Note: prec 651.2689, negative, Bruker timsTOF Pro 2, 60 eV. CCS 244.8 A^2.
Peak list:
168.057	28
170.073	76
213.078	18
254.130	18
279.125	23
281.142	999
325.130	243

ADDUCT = [2M-H]-
FORMULA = C17H18N4O3
FRAGMENTS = 325.130 C17H17N4O3-, 281.142 C16H17N4O-, 170.073 C10H8N3-
SMILES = O=C(O)C1CCCN(C(=O)c2cccc(Nc3cnccn3)c2)C1
